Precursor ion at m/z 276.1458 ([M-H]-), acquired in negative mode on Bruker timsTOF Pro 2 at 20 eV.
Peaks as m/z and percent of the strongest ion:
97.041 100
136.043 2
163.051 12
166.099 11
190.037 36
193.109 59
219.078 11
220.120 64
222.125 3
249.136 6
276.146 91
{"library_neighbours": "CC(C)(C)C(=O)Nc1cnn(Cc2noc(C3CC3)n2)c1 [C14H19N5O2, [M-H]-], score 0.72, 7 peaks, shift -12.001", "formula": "C13H19N5O2", "fragments": "220.120 C10H14N5O-; 190.037 C7H4N5O2-; 97.041 C4H5N2O-", "smiles": "CCc1nc(Cn2cc(NC(=O)C(C)(C)C)cn2)no1"}
